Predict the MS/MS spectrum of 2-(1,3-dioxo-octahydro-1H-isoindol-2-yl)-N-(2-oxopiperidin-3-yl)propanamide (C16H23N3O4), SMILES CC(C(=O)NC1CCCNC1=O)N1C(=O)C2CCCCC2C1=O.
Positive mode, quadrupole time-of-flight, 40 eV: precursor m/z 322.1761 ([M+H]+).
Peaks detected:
70.030 2
81.071 5
109.066 5
109.102 9
124.113 4
152.108 5
180.103 100
Collision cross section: 176.6
